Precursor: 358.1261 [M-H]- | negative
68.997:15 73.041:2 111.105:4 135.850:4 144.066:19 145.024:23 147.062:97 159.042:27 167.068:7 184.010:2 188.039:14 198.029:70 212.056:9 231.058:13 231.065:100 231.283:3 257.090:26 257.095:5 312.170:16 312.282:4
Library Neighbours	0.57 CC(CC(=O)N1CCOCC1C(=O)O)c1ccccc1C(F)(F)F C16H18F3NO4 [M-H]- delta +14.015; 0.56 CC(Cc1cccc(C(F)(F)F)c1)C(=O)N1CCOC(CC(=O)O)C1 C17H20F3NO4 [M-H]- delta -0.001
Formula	C17H20F3NO4
Fragments	159.042 C8H6F3-, 145.024 C7H4F3-, 144.066 C6H10NO3-
Rdbe	7
Smiles	CC(CC(=O)N1CCOC(CC(=O)O)C1)c1ccccc1C(F)(F)F
Instrument	Bruker timsTOF Pro 2
Collision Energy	40 eV
Ccs	187.1
